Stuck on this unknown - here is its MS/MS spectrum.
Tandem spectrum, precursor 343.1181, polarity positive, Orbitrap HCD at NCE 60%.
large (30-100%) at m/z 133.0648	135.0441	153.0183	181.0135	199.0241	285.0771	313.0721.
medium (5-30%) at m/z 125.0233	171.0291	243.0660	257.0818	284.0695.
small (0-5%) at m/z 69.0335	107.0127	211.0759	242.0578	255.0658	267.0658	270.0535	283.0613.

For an [M+H]+ ion, the uncharged species has mass 343.1181 - 1.0073 = 342.1108 Da.
Considering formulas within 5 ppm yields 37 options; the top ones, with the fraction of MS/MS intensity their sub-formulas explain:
C12H18N6O4S -0.6 ppm, 99%
C19H18O6 +1.4 ppm, 100%
C16H19FO7 -1.9 ppm, 94%
C17H20F2O3S +2.1 ppm, 99%
Result: C19H18O6 (+1.4 ppm, RDBE 11). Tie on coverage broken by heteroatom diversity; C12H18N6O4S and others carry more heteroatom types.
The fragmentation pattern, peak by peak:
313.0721 C17H13O6+, loss of C2H6
285.0771 C16H13O5+, loss of C3H6O
284.0695 C16H12O5+, loss of C3H7O
283.0613 C16H11O5+, loss of C3H8O
153.0183 C7H5O4+, loss of C12H14O2; flavonoid A-ring RDA ion (1,3A+)
Biosynthesis-based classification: Shikimates and Phenylpropanoids / Flavonoids / Flavones
Producing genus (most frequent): Citrus
The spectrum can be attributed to 6-Demethoxytangeretin, C19H18O6, COc1ccc(-c2cc(=O)c3c(OC)cc(OC)c(OC)c3o2)cc1.
